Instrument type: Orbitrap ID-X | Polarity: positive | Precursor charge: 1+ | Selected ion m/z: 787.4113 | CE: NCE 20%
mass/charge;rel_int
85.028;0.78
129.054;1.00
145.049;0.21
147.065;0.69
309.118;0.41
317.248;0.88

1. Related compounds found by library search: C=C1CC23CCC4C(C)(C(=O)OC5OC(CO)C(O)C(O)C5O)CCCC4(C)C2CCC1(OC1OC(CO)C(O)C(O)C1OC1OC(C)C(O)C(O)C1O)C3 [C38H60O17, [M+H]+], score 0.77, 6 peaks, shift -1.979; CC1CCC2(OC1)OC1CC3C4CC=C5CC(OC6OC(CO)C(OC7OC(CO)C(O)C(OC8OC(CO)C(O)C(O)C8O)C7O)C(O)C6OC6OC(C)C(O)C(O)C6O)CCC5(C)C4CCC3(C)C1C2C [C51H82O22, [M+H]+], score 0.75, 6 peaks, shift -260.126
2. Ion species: [M+H]+
3. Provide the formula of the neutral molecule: C39H62O16
4. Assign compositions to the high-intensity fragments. 317.248 C21H33O2+, 309.118 C12H21O9+, 147.065 C6H11O4+, 145.049 C6H9O4+, 129.054 C6H9O3+, 85.028 C4H5O2+
5. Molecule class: Lipids and lipid-like molecules > Steroids and steroid derivatives > Steroidal glycosides
6. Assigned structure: C1(C)OC(OC2C(CO)OC(OC3CCC4(C)C(CCC5C6CC=C(C(C)=O)C6(C)CCC54)C3)C(OC3OC(CO)C(O)C(O)C3O)C2O)C(O)C(O)C1O
